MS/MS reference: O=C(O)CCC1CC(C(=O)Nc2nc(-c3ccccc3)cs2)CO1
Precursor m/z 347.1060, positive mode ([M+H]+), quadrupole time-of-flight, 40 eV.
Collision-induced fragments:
#m/e,RA,label
77.039,3,C6H5+
79.054,6,C6H7+
81.034,5,C5H5O+
81.070,3,C6H9+
91.054,3,C7H7+
97.065,3,C6H9O+
107.049,6,C7H7O+
125.060,8,C7H9O2+
135.027,9,
135.044,5,C8H7O2+
150.037,3,
153.055,4,C8H9O3+
162.038,3,C9H8NS+
177.049,90,C9H9N2S+
179.045,6,
189.049,100,C10H9N2S+
191.047,7,
203.028,33,C10H7N2OS+
283.090,7,C16H15N2OS+
329.095,7,C17H17N2O3S+
CCS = 178.3
